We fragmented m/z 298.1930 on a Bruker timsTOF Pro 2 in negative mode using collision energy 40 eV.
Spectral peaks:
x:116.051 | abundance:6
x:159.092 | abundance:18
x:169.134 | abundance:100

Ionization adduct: [M-H]-. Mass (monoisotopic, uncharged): 299.1998. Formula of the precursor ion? C18H24N3O-. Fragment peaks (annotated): 169.134 C9H17N2O-; 159.092 C10H11N2-; 116.051 C8H6N-. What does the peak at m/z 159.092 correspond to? C10H11N2-. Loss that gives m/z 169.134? C9H7N. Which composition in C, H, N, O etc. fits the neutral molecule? C18H25N3O. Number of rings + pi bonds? 8. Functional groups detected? amide; tertiary amine; benzene ring; indole; piperidine. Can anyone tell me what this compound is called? rac-(2R,4R)-N-[(1H-indol-2-yl)methyl]-N,1,2-trimethylpiperidine-4-carboxamide. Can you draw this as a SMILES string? CC1CC(C(=O)N(C)Cc2cc3ccccc3[nH]2)CCN1C.
